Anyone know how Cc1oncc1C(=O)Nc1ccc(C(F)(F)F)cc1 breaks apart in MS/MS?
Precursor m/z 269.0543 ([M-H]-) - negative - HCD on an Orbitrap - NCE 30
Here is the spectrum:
Intense [30-100%] | 82.0298 [C4H4NO-]
Moderate [5-30%] | 269.0539 [C12H8F3N2O2-]; 160.0381 [C7H5F3N-]
Faint [0-5%] | 65.9985 [C3NO-]
